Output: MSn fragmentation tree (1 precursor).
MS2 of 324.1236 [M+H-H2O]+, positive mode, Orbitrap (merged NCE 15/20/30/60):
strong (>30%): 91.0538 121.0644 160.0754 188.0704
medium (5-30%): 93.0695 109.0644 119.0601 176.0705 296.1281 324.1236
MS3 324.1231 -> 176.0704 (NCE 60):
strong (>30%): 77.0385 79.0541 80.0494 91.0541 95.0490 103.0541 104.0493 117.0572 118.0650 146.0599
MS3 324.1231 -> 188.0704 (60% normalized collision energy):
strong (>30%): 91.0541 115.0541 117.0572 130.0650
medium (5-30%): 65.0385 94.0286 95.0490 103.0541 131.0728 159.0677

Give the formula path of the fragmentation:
C19H18NO4+ -(C9H8O2)-> C10H10NO2+
C19H18NO4+ -(C8H8O2)-> C11H10NO2+
Question: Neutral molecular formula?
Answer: C19H19NO5
Question: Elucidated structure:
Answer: Cc1ccccc1OCC(=O)NCC(O)(c1ccoc1)c1ccco1
